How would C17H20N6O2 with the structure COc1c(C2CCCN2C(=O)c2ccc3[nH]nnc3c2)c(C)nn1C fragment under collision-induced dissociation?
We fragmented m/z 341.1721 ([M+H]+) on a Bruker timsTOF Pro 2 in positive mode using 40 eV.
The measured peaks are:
30-100%:
118.029, 146.036
5-30%:
70.065, 90.034, 127.087
0-5%:
149.071, 165.102, 179.118
